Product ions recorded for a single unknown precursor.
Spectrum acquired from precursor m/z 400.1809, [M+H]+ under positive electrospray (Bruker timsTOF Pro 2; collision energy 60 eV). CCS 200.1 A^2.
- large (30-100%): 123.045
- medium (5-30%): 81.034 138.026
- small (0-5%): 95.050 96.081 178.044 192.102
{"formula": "C20H25N5O2S", "smiles": "Cc1cc(C(=O)NC2CCN(Cc3nc(-c4cnn(C)c4)cs3)CC2)c(C)o1"}
